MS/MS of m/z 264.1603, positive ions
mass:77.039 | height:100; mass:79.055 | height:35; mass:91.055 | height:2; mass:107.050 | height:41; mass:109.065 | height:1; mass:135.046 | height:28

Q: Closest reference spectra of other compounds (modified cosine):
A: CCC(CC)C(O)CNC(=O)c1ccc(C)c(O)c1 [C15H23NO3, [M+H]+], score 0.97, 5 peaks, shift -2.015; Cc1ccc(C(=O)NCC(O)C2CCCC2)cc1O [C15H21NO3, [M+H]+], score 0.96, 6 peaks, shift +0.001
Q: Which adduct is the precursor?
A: [M+H]+
Q: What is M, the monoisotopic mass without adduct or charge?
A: 263.1521
Q: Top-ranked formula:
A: C15H21NO3
Q: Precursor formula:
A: C15H22NO3+
Q: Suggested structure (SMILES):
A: Cc1ccc(C(=O)NCCC2CCCCO2)cc1O
Q: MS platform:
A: Bruker timsTOF Pro 2
Q: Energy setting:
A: 60 eV
Q: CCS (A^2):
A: 162.9
